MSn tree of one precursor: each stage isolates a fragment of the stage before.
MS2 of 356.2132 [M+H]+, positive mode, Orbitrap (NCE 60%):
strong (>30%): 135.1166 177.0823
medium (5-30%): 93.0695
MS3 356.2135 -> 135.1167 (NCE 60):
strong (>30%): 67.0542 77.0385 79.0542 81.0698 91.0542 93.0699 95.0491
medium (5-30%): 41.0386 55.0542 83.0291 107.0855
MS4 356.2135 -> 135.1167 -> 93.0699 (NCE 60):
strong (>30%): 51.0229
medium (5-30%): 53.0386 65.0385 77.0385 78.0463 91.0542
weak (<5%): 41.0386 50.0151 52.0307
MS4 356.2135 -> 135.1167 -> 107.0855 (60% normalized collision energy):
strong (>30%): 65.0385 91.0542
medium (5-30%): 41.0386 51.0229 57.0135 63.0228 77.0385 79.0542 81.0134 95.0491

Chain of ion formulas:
C21H27FN3O+ -(C11H12FN3O)-> C10H15+ -(C3H6)-> C7H9+
C21H27FN3O+ -(C11H12FN3O)-> C10H15+ -(C2H4)-> C8H11+
FORMULA	C21H26FN3O
SMILES	Cn1c(CCNC(=O)C23CC4CC(CC(C4)C2)C3)nc2ccc(F)cc21
